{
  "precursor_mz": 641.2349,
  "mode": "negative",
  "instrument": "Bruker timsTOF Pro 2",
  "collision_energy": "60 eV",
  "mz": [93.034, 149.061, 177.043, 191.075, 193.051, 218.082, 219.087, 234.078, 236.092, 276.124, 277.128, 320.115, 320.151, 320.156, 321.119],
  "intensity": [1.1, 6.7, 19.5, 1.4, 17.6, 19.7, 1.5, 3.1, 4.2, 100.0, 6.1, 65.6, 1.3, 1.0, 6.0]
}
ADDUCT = [2M-H]-
FORMULA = C16H19NO6
PRECURSOR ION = C32H37N2O12-
FRAGMENTS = 320.115 C16H18NO6-, 276.124 C15H18NO4-, 236.092 C12H14NO4-, 234.078 C12H12NO4-, 218.082 C12H12NO3-, 193.051 C10H9O4-, 177.043 C9H7NO3-, 149.061 C9H9O2-
SMILES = O=C(O)CC1COCCN1C(=O)c1ccc2c(c1)OCCCO2
